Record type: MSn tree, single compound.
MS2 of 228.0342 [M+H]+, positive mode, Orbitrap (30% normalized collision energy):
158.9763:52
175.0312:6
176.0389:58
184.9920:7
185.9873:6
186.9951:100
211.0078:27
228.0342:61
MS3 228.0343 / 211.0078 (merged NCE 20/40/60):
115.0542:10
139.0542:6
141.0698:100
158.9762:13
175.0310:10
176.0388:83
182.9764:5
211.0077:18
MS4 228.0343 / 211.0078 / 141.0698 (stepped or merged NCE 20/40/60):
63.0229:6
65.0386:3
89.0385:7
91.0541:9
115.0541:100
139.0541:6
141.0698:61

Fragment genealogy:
C11H12Cl2N+, minus H3N gives C11H9Cl2+, minus Cl2 gives C11H9+
{"formula": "C11H11Cl2N", "class": "Organoheterocyclic compounds > Piperidines > Phenylpiperidines", "smiles": "C1C2CNCC12c1ccc(Cl)c(Cl)c1", "name": "Amitifadine"}
